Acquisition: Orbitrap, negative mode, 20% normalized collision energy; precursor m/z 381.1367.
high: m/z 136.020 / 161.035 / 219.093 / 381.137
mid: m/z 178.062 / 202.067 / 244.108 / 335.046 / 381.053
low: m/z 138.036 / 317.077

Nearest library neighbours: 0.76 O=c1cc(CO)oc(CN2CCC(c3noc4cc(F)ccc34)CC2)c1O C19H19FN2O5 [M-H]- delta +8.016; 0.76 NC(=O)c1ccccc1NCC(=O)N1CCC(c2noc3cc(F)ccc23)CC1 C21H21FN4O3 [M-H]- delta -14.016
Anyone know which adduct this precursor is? [M-H]-
Formula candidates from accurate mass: C20H19FN4O3 (-0.4 ppm), C19H27Cl2F3 (-0.6 ppm), C10H25F3N6O2S2 (+1.9 ppm), C23H18N4O2 (+2.6 ppm), C20H22ClF3N2 (+4.2 ppm); 57 CHNOPSFCl formulas within 5 ppm
Best-fit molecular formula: C20H19FN4O3
SMILES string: O=C(NCC(=O)N1CCC(c2noc3cc(F)ccc23)CC1)c1cccnc1
